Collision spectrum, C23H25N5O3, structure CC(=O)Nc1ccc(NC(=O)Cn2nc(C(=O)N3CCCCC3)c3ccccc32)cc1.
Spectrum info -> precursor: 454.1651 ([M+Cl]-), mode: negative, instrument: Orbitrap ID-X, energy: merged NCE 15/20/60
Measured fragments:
{102.0342, 0.07} <C7H4N->, {117.0451, 0.04} <C7H5N2->, {129.0451, 0.11} <C8H5N2->, {130.0528, 0.05} <C8H6N2->, {133.0400, 0.16} <C7H5N2O->, {147.0555, 0.23} <C8H7N2O->,
{149.0711, 0.05} <C8H9N2O->, {157.0398, 0.03} <C9H5N2O->, {175.0503, 0.75} <C9H7N2O2->, {228.1132, 0.16} <C13H14N3O->, {418.1885, 1.00}, {454.1656, 0.04}
